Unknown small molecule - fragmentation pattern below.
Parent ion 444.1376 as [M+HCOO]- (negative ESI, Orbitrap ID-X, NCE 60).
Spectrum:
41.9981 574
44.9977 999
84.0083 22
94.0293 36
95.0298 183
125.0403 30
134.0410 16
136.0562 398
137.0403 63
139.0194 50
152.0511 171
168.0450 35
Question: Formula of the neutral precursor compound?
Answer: C21H19F2N3O3
Question: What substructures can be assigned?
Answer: alcohol, urea, benzene ring, pyridine, aryl fluoride
Question: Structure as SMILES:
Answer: O=C(NCc1ccc(Oc2cccnc2)c(F)c1)NCC(O)c1ccc(F)cc1
